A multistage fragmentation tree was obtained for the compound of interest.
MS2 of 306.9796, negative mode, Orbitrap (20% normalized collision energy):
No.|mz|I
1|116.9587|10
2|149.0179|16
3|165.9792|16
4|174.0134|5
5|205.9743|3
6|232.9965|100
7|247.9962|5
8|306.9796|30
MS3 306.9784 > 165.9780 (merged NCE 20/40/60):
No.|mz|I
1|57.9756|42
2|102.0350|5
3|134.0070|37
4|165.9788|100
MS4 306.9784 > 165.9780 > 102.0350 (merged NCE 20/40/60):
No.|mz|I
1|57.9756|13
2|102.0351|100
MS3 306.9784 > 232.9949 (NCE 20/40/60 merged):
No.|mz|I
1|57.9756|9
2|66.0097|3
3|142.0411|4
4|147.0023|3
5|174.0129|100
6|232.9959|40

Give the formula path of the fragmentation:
C11H7N4OS3- -(C4H3N3OS)-> C7H4NS2-
Adduct: [M-H]-
Formula: C11H8N4OS3
Smiles: O=C(CSc1nc2ccccc2s1)Nc1nncs1
